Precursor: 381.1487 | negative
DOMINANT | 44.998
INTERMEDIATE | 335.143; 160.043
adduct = [M+HCOO]-
formula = C17H24N2O3S
fragments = 335.143 C17H23N2O3S-; 160.043 C6H10NO2S-
neutral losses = CH2O2 (formic acid from the adduct) to 335.143
groups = sulfone; urea; benzene ring; pyrrolidine
smiles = CC(C)c1ccccc1CNC(=O)N1CC2CCS(=O)(=O)C2C1
instrument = Orbitrap ID-X
collision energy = NCE 20
